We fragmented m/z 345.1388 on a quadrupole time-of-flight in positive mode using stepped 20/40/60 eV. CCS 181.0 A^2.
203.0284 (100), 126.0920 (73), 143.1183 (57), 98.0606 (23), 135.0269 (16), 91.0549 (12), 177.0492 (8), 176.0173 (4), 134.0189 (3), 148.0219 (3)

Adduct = [M+H]+
Candidate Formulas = C12H23F3N4S2 (-0.3 ppm), C17H20N4O2S (+2.4 ppm), C22H17FN2O (-2.8 ppm), C15H22FN2O4P (+4.1 ppm), C19H18F2N2O2 (-6.1 ppm); 72 CHNOPSFCl formulas within 10 ppm
Formula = C17H20N4O2S
Fragments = 203.0284 C10H7N2OS+; 143.1183 C7H15N2O+; 126.0920 C7H12NO+
Smiles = O=C(NCCCN1CCCC1=O)Nc1nc(-c2ccccc2)cs1
